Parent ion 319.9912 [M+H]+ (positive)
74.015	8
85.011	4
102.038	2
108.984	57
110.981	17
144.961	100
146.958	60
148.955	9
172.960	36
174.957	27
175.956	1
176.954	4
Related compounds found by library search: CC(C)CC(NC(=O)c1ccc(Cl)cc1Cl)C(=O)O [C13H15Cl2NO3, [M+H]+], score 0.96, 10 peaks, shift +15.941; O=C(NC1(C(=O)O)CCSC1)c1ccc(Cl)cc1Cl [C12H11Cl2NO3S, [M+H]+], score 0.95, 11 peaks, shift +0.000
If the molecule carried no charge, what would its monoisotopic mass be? 318.9837
Formula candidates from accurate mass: C12H11Cl2NO3S (+0.8 ppm), C14H4F2NO4P (-2.1 ppm), C9H10N3O4PS2 (-3.5 ppm), C8H6F4NO6P (-9.3 ppm); 72 CHNOPSFCl formulas within 10 ppm
Formula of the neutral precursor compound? C12H11Cl2NO3S
What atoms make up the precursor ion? C12H12Cl2NO3S+
Give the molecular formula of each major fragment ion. 144.961 C6H3Cl2+, 108.984 C6H2Cl+, 85.011 C4H5S+, 74.015 C6H2+
The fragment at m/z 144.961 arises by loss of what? C6H9NO3S
Enter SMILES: O=C(NC1(C(=O)O)CCSC1)c1cccc(Cl)c1Cl
Instrument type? Bruker timsTOF Pro 2
Energy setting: 60 eV
Collision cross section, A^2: 162.8
